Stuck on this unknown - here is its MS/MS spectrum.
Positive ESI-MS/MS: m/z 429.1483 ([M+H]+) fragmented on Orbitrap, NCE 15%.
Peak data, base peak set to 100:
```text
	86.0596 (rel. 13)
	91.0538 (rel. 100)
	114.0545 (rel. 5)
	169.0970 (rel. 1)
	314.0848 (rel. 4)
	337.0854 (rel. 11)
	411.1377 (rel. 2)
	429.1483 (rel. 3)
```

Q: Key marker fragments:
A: 91.0538 = benzyl/tropylium
Q: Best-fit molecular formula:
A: C22H24N2O5S
Q: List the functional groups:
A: amide; sulfonamide; benzene ring; morpholine
Q: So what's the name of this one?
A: benzyl 2-ethyl-3-(4-morpholinylcarbonyl)-1,1-dioxido-2H-1,2-benzothiazin-4-yl ether
Q: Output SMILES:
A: CCN1C(C(=O)N2CCOCC2)=C(OCc2ccccc2)c2ccccc2S1(=O)=O
